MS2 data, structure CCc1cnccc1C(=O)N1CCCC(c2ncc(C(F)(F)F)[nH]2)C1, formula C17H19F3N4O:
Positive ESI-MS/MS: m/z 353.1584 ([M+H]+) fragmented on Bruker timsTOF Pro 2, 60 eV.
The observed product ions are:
peak_list = [(134.0604, 33, "C8H8NO+"), (116.0504, 10), (108.0815, 9), (106.0658, 100), (93.0582, 9), (79.0550, 15), (78.0347, 32), (77.0396, 22)]
CCS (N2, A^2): 178.1
